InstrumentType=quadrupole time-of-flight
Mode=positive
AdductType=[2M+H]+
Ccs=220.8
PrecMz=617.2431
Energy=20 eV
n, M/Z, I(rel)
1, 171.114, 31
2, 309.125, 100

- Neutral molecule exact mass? 308.1172
- Top-ranked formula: C15H17FN2O4
- Peak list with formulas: 309.125 C15H18FN2O4+, 171.114 C8H15N2O2+
- Sum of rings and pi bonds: 8
- Functional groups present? amide, imide, phenol, benzene ring, aryl fluoride
- SMILES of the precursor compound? CCCN(C(=O)c1c(O)cccc1F)C1CC(=O)N(C)C1=O
